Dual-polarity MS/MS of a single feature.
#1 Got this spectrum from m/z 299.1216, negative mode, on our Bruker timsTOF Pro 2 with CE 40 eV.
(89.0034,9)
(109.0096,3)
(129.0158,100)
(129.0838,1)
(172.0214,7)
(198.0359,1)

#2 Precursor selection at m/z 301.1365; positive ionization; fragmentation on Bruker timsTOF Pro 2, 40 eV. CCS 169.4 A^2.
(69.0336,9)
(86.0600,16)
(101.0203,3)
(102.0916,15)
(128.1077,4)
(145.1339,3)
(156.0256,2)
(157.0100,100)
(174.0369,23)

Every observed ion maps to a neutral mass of 300.1289 from 299.1216 as [M-H]-, 300.1292 from 301.1365 as [M+H]+.
Q: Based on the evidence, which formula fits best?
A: C14H18F2N2O3
Q: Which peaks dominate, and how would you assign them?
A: from the [M-H]- precursor, 172.0214 C7H4F2NO2-; 129.0158 C6H3F2O-; 109.0096 C6H2FO-; 89.0034 C6HO-
Q: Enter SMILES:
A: CC(C)NC(=O)CC(C)NC(=O)c1c(O)cc(F)cc1F
Q: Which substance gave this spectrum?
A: 3-[(2,4-difluoro-6-hydroxyphenyl)formamido]-N-(propan-2-yl)butanamide
